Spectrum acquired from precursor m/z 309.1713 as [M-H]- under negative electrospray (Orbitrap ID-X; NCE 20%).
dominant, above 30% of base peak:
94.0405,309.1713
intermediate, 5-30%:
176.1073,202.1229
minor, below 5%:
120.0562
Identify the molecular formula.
C18H22N4O
Peak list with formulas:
202.1229 C13H16NO-; 176.1073 C11H14NO-; 94.0405 C4H4N3-
Q: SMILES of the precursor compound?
N1(C(=O)c2ccc(C(C)(C)C)cc2)CC(Nc2ccncn2)C1
